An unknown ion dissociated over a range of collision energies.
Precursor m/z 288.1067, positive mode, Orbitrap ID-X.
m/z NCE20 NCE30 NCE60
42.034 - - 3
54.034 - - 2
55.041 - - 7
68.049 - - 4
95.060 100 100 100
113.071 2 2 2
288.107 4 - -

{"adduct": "[M+H]+", "fragments": "95.060 C5H7N2+", "formula": "C11H12F3N5O", "smiles": "Cn1ccc(CNC(=O)c2cc(C(F)(F)F)n(C)n2)n1"}
